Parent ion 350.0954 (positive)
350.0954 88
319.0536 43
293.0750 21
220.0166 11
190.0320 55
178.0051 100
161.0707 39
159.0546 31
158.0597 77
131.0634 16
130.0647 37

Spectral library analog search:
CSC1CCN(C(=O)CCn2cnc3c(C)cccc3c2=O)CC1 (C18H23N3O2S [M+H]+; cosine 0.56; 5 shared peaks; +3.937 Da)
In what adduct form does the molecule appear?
[M+H]+
MolecularFormula:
C19H15N3O2S
Functional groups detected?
thioether, benzene ring, pyridine, pyrimidine
Give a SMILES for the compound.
Cn1c(SCc2cc(=O)[nH]c3ccccc23)nc2ccccc2c1=O
Which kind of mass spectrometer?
Orbitrap ID-X
Collision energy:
30% (normalized)
